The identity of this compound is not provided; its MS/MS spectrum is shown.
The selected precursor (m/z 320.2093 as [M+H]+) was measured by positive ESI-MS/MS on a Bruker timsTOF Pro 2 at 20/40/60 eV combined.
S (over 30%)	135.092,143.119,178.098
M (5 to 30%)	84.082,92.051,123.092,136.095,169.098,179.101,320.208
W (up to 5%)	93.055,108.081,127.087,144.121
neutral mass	319.2008
precursor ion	C16H26N5O2+
fragments	178.098 C9H12N3O+, 143.119 C7H15N2O+, 135.092 C8H11N2+
diagnostic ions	84.082 = tetrahydropyridinium (piperidine type)
formula	C16H25N5O2
rdbe	7
groups	amide; aniline nitrogen; urea; pyridine; piperidine
smiles	C1CC(NC(C)=O)CN(C(=O)NCc2cccnc2N(C)C)C1
